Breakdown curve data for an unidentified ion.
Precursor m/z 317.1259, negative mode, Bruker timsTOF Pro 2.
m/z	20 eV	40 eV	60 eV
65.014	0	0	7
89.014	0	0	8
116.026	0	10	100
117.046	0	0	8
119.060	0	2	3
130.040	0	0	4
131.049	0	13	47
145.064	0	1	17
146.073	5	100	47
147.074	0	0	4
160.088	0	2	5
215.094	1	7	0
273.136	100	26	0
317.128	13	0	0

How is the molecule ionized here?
[M-H]-
Assign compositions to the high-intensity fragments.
273.136 C14H17N4O2-, 146.073 C8H8N3-
Elemental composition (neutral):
C15H18N4O4
SMILES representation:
C(C(=O)O)C1COCCN1C(=O)c1cc(C)nc2c1cnn2C
